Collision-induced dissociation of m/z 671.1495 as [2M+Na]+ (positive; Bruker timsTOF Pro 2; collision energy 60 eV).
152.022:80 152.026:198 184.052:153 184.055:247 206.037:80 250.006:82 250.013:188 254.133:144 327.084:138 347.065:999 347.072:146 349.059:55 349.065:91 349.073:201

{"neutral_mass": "324.0812", "formula": "C14H17ClN4OS", "rdbe": "8", "smiles": "CCn1cnnc1SC(C)C(=O)NCc1ccc(Cl)cc1"}
